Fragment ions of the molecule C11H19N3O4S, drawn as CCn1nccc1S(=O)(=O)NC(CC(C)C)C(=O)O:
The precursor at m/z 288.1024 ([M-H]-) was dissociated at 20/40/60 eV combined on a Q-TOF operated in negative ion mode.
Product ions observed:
288.103=66 = C11H18N3O4S-
174.035=100 = C5H8N3O2S-
159.024=63 = C5H7N2O2S-
146.003=26 = C3H4N3O2S-
95.062=14 = C5H7N2-
77.966=14 = NO2S-
67.031=12 = C3H3N2-
